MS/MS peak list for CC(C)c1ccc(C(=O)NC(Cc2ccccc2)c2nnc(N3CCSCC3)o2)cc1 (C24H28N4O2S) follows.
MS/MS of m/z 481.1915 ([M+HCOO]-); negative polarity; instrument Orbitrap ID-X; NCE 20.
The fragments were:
s [30-100%] at m/z 170.038.
m [5-30%] at m/z 44.998 435.185 [C24H27N4O2S-].
